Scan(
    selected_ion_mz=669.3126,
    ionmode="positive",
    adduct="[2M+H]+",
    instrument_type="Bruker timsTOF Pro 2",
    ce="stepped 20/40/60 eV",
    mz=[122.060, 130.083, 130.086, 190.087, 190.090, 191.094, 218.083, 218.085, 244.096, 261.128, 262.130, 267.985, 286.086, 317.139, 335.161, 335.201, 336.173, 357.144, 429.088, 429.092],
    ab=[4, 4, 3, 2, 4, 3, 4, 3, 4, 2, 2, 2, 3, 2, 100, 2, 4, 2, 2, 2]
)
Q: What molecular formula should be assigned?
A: C17H22N2O5
Q: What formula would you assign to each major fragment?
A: 335.161 C17H23N2O5+, 244.096 C14H14NO3+, 218.083 C12H12NO3+, 122.060 C7H8NO+
Q: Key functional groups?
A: amide; lactam; alcohol; benzene ring; morpholine
Q: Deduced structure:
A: O=C(COc1cccc(N2CCCC2=O)c1)N1CCOC(CO)C1
